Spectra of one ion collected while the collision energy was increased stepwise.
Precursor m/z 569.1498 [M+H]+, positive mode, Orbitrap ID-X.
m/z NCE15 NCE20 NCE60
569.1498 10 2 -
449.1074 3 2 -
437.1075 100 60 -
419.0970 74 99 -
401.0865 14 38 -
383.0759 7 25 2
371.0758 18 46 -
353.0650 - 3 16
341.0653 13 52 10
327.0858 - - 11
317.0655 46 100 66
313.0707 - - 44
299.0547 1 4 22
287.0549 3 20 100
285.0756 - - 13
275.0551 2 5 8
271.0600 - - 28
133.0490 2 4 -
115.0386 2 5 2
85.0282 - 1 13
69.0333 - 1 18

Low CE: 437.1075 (C20H21O11+) most intense. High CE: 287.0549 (C15H11O6+) most intense.
1. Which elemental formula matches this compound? C25H28O15
2. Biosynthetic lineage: Shikimates and Phenylpropanoids > Xanthones > Plant xanthones
3. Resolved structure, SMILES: COc1cc2c(=O)c3c(O)c(C4OC(CO)C(O)C(O)C4OC4OCC(O)(CO)C4O)c(O)cc3oc2cc1O
4. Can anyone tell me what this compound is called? Polygalaxanthone XI
